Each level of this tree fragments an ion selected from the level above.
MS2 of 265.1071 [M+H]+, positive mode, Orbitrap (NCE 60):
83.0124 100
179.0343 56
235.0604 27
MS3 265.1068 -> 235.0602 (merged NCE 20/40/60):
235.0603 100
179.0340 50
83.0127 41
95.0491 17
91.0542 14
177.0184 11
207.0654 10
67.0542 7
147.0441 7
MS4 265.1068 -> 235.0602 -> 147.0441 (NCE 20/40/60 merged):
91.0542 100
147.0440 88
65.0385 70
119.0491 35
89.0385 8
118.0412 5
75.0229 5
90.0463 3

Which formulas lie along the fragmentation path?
C14H17O5+ -(C2H6)-> C12H11O5+
FORMULA: C14H16O5
CLASS: Phenylpropanoids and polyketides / Coumarins and derivatives
SMILES: O(C)c1c(C)c(=O)oc2c(OC)c(OC)cc(C)c12
NAME: 4,7,8-trimethoxy-3,5-dimethylchromen-2-one
